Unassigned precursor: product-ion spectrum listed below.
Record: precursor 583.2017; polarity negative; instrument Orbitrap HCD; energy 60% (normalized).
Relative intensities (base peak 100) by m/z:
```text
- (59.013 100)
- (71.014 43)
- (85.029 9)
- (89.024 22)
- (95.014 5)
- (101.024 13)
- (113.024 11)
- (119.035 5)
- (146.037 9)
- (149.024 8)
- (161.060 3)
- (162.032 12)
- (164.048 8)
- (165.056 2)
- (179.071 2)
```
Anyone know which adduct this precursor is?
[M+HCOO]-
Give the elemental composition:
C26H34O12
Compound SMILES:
COc1ccc(C(OC2OC(CO)C(O)C(O)C2O)C(CO)Oc2ccc(C=CCO)cc2OC)cc1O
